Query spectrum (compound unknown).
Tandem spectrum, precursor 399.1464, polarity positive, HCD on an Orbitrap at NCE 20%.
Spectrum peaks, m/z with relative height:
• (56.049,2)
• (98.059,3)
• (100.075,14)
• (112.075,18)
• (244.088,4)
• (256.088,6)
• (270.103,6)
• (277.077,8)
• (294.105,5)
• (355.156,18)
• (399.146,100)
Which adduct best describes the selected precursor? [M+H]+. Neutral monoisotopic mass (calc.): 398.1390. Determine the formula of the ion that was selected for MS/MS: C20H20FN4O4+. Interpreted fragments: 355.156 C19H20FN4O2+, 112.075 C6H10NO+, 100.075 C5H10NO+. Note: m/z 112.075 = C6H10NO+. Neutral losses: CO2 (carbon dioxide) to 355.156. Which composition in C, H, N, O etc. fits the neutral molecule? C20H19FN4O4. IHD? 13. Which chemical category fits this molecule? Quinolines and derivatives / Quinoline carboxylic acids. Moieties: carboxylic acid, secondary amine, aniline nitrogen, nitrile, benzene ring, pyridine, morpholine. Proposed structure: N#Cc1c(N2CC3NCCOC3C2)c(F)cc2c(=O)c(C(=O)O)cn(C3CC3)c12. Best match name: Finafloxacin.
